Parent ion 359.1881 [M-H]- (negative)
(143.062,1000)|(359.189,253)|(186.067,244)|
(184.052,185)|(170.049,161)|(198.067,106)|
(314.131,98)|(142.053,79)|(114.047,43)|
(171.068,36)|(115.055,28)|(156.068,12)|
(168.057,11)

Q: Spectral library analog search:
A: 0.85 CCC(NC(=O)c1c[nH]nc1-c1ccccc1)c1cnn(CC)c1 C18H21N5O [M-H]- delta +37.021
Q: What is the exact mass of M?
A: 360.1950
Q: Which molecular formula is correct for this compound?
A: C22H24N4O
Q: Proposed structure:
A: CN(C)C1(CNC(=O)c2c[nH]nc2-c2ccccc2)Cc2ccccc2C1
Q: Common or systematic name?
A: N-{[2-(dimethylamino)-2,3-dihydro-1H-inden-2-yl]methyl}-3-phenyl-1H-pyrazole-4-carboxamide
Q: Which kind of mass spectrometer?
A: Bruker timsTOF Pro 2
Q: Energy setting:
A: 40 eV
Q: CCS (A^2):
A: 192.6
